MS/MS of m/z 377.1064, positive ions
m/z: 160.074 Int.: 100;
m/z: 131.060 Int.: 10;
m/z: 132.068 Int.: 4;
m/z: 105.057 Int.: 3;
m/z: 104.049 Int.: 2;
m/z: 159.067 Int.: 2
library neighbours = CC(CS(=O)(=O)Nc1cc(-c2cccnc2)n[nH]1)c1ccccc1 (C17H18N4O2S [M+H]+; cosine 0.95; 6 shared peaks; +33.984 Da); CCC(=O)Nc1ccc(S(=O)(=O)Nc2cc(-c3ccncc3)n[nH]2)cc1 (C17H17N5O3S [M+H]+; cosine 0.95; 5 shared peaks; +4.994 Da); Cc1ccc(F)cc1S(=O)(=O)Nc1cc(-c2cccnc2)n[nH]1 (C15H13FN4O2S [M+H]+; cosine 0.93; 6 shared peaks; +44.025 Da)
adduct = [M+H]+
formula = C20H16N4O2S
fragments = 160.074 C8H8N4+
smiles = O=S(=O)(Nc1cc(-c2cccnc2)[nH]n1)c1cccc(-c2ccccc2)c1
instrument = Orbitrap ID-X
collision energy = NCE 45%
